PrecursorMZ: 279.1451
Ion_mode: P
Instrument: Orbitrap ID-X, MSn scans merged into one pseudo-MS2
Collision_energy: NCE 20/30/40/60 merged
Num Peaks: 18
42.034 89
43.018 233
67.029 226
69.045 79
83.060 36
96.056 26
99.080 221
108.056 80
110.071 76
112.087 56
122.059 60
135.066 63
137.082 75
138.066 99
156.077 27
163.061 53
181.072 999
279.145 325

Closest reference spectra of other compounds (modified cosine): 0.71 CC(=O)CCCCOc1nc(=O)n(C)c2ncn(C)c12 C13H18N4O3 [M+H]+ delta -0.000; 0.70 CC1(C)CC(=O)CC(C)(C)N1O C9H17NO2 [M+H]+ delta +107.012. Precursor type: [M+H]+. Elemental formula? C13H18N4O3. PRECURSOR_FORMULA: C13H19N4O3+. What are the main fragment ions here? 181.072 C7H9N4O2+; 137.082 C6H9N4+; 135.066 C6H7N4+; 99.080 C6H11O+; 43.018 C2H3O+. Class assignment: Imidazopyrimidines / Purines and purine derivatives. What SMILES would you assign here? CC(=O)CCCCn1c(=O)c2c(ncn2C)n(C)c1=O. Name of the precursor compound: pentoxifylline.
